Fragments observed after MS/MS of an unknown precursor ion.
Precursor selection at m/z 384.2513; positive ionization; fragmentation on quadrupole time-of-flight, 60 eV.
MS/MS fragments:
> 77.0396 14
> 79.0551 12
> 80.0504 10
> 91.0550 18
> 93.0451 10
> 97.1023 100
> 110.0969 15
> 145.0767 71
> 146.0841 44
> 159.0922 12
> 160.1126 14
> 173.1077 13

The [M+H]+ assignment implies a neutral mass of 384.2513 - 1.0073 = 383.2440 Da.
35 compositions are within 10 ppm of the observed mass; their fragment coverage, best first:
C17H30FN7O2 -1.2 ppm, 100%
C20H29N7O +1.7 ppm, 100%
C18H34N5O2P -2.6 ppm, 100%
C17H33N7OS -7.1 ppm, 100%
C20H34FN3OS +8.8 ppm, 100%
Coverage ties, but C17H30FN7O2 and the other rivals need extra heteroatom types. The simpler C20H29N7O is right (+1.7 ppm; RDBE 10).
Top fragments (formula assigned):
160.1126 C11H14N+, loss of C9H16N6O
146.0841 C9H10N2+, loss of C11H20N5O
145.0767 C9H9N2+, loss of C11H21N5O
110.0969 C7H12N+, loss of C13H18N6O
97.1023 C7H13+, loss of C13H17N7O
91.0550 C7H7+, loss of C13H23N7O
77.0396 C6H5+, loss of C14H25N7O
Structure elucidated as CC1(C(=O)NCC23CCCC2CN(c2ccc4nnnn4n2)C3)CCCCC1; its formula is C20H29N7O.
